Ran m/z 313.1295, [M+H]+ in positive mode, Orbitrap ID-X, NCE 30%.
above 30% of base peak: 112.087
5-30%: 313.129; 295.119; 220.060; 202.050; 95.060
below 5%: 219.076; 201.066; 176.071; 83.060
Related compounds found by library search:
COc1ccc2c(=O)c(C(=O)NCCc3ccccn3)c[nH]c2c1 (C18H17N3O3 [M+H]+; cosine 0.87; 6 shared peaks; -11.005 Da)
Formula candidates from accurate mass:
C16H16N4O3 (-0.1 ppm), C11H25ClN4S2 (+4.2 ppm), C15H20O7 (+4.2 ppm); 22 CHNOPSFCl formulas within 5 ppm
Provide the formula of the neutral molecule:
C16H16N4O3
Elemental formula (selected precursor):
C16H17N4O3+
Rings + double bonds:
11
Putative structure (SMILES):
COc1ccc2c(=O)c(C(=O)NCCc3cnc[nH]3)c[nH]c2c1
